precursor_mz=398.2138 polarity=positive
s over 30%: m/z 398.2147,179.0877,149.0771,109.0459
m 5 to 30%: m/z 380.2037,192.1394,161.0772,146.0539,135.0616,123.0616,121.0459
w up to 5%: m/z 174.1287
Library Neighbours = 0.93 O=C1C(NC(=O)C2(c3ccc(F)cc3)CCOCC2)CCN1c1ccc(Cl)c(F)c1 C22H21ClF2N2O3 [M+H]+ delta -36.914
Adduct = [M+H]+
Neutral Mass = 397.2053
Formula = C24H28FNO3
Fragments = 380.2037 C24H27FNO2+; 179.0877 C11H12FO+; 161.0772 C11H10F+; 149.0771 C10H10F+; 146.0539 C10H7F+; 135.0616 C9H8F+; 123.0616 C8H8F+; 109.0459 C7H6F+
Neutral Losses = H2O (water) to 380.2037
Groups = amide, alcohol, benzene ring, piperidine, aryl fluoride
Smiles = O=C(N1CCC(c2ccccc2)C(CO)C1)C1(c2cccc(F)c2)CCOCC1
Instrument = Bruker timsTOF Pro 2
Collision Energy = 20/40/60 eV combined
Ccs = 190.8
